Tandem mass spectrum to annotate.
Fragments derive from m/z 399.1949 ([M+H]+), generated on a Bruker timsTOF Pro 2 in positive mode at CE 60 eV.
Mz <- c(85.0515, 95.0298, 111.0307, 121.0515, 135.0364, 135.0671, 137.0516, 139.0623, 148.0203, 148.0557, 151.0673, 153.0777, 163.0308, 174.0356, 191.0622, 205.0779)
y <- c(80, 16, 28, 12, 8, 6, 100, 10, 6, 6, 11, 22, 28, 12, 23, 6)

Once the [M+H]+ adduct is accounted for, M = 399.1949 - 1.0073 = 398.1876 Da.
Mass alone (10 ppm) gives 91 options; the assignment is C20H23FN6O2, error +2.4 ppm, RDBE 12.
Main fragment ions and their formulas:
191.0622 C10H8FN2O+, loss of C10H16N4O
174.0356 C10H5FNO+, loss of C10H19N5O
163.0308 C8H4FN2O+, loss of C12H20N4O
153.0777 C6H9N4O+, loss of C14H15FN2O
151.0673 C8H8FN2+, loss of C12H16N4O2
137.0516 C7H6FN2+, loss of C13H18N4O2
111.0307 C3H3N4O+, loss of C17H21FN2O
95.0298 C6H4F+, loss of C14H20N6O2
85.0515 C2H5N4+, loss of C18H19FN2O2
Bond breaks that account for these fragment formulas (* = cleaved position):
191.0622 *CCc1nc(-c2ccc(F)cc2)no1
163.0308 *c1nc(-c2ccc(F)cc2)no1
153.0777 *CCCC(=O)Nc1ncn(*)n1
111.0307 *C(=O)Nc1ncn(*)n1
All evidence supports C20H23FN6O2 with the connectivity O=C(CCCc1nc(-c2ccc(F)cc2)no1)Nc1ncn(C2CCCCC2)n1.
